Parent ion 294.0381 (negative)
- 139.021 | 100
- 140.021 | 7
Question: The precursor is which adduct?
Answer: [M-H]-
Question: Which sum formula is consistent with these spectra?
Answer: C12H13N3O2S2
Question: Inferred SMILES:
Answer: COC(=O)c1ccc(CSc2nnc(C3CC3)[nH]2)s1
Question: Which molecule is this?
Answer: methyl 5-{[(5-cyclopropyl-4H-1,2,4-triazol-3-yl)sulfanyl]methyl}thiophene-2-carboxylate
Question: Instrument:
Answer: Bruker timsTOF Pro 2
Question: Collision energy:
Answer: 40 eV
Question: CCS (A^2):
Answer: 172.0
